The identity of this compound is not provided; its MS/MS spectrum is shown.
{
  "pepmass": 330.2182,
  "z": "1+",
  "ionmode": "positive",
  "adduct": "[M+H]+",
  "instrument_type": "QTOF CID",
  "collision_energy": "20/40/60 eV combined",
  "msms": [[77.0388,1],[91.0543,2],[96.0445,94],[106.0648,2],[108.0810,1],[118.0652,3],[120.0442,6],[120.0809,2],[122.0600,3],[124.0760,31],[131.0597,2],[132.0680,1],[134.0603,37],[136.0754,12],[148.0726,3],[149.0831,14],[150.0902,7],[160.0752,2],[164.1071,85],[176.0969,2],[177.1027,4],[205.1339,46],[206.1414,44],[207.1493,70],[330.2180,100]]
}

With [M+H]+ as the ion type, we get M = 330.2182 - 1.0073 = 329.2109.
Formula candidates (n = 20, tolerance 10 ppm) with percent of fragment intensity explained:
C19H27N3O2 +1.8 ppm, 99%
C17H32NO3P -3.2 ppm, 88%
C12H24FN9O +6.5 ppm, 98%
Scoring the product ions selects C19H27N3O2 (mass error +1.8 ppm, RDBE 8).
Explaining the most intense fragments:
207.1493 C12H19N2O+, loss of C7H9NO
206.1414 C12H18N2O+, loss of C7H10NO
205.1339 C12H17N2O+, loss of C7H11NO
164.1071 C10H14NO+, loss of C9H14N2O
96.0445 C5H6NO+, loss of C14H22N2O
Product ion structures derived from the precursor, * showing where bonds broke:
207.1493 *N1CCN(c2ccccc2OCC)CC1
206.1414 *N1CCN(c2ccccc2OCC)CC1
205.1339 *N1CCN(c2ccccc2OCC)CC1
Record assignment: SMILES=c1(CN2CCN(c3ccccc3OCC)CC2)c(CC)noc1C; formula=C19H27N3O2
